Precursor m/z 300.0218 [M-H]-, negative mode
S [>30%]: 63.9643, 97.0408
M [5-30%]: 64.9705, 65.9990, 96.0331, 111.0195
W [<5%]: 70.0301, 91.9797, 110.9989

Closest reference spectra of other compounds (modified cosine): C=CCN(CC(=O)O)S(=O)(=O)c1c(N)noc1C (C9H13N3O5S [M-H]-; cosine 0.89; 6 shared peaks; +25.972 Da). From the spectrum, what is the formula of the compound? C11H12ClN3O3S. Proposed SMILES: Clc1ccccc1CNS(=O)(=O)c1c(N)noc1C. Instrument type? Bruker timsTOF Pro 2. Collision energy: 60 eV. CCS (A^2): 163.1.
